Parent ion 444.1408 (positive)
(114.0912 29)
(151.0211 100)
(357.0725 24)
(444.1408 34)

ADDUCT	[M+H]+
FORMULA	C22H25N3O3S2
FRAGMENTS	357.0725 C18H17N2O2S2+, 151.0211 C8H7OS+, 114.0912 C6H12NO+
GROUPS	amide; methoxy; tertiary amine; thioether; benzene ring; morpholine; thiazole
SMILES	C(CN(C(=O)c1ccc(SC)cc1)c1nc2cc(OC)ccc2s1)N1CCOCC1
INSTRUMENT	Orbitrap ID-X
COLLISION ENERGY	20% (normalized)
